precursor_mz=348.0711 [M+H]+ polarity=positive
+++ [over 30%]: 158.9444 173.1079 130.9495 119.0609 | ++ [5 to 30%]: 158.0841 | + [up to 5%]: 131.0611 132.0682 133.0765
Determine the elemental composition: C16H18BrN3O. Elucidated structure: CC(C)C(NCc1ccc(Br)o1)c1nc2ccccc2[nH]1. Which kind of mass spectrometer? Bruker timsTOF Pro 2. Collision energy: 40 eV. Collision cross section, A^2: 167.3.
